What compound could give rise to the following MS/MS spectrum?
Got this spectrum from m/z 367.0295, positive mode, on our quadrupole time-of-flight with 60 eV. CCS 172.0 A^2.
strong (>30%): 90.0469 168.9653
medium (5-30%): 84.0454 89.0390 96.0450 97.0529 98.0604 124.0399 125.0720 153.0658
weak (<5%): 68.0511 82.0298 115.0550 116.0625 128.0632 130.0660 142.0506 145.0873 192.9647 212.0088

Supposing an [M+H]+ ion, M works out to 367.0295 - 1.0073 = 366.0222 Da.
Elemental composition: C15H15BrN2O4, +1.9 ppm, RDBE 9.
Explaining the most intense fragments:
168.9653 C7H6Br+, loss of C8H10N2O4
97.0529 C5H7NO+, loss of C10H9BrNO3
90.0469 C7H6+, loss of C8H10BrN2O4
89.0390 C7H5+, loss of C8H11BrN2O4
84.0454 C4H6NO+, loss of C11H10BrNO3
Compound: 2-{N-[(3-bromophenyl)methyl]-1-(2,4-dimethyl-1,3-oxazol-5-yl)formamido}acetic acid. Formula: C15H15BrN2O4. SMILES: c1(C)nc(C)oc1C(=O)N(CC(=O)O)Cc1cccc(Br)c1.
